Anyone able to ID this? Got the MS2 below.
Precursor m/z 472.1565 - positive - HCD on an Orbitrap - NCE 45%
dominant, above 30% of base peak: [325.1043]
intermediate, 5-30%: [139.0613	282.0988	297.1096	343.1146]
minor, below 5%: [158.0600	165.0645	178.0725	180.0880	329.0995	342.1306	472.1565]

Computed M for [M+H]+: 472.1565 - 1.0073 = 471.1492
Searched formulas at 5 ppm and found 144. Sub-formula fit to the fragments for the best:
C22H26N5O3PS -0.4 ppm, 100%
C20H29N3O6S2 -1.2 ppm, 100%
C20H21N7O7 -2.2 ppm, 100%
Tied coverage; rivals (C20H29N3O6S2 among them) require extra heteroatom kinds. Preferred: C20H21N7O7, -2.2 ppm, RDBE 14.
Top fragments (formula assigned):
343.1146 C15H15N6O4+, loss of pyroglutamic acid (C5H7NO3)
325.1043 C15H13N6O3+, loss of C5H9NO4
297.1096 C14H13N6O2+, loss of C6H9NO5
282.0988 C14H12N5O2+, loss of C6H10N2O5
178.0725 C7H8N5O+, loss of C13H14N2O6
139.0613 C5H7N4O+, loss of C15H15N3O6
Matched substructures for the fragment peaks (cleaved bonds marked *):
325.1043 *C(=O)c1ccc(N2CC3CNc4[nH]c(N)nc(=O)c4N3C2=O)cc1
297.1096 *c1ccc(N2CC3CNc4[nH]c(N)nc(=O)c4N3C2=O)cc1
282.0988 *c1ccc(N2CC3CNc4[nH]c(*)nc(=O)c4N3C2=O)cc1
178.0725 *CC1CNc2[nH]c(N)nc(=O)c2N1*
The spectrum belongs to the C20H21N7O7 compound Nc1nc(=O)c2c([nH]1)NCC1CN(c3ccc(C(=O)NC(CCC(=O)O)C(=O)O)cc3)C(=O)N21.
